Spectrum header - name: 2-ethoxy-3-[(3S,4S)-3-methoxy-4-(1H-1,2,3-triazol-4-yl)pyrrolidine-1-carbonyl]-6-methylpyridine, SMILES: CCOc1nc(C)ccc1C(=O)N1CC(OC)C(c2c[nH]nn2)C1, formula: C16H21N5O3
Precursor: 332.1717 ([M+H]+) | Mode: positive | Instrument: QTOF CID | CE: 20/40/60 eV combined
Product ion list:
136.0401[1000] = C7H6NO2+
164.0714[804] = C9H10NO2+
108.0450[144] = C6H6NO+
332.1724[123] = C16H22N5O3+
80.0504[99] = C5H6N+
169.1091[64] = C7H13N4O+
304.1410[55] = C14H18N5O3+
92.0501[40] = C6H6N+
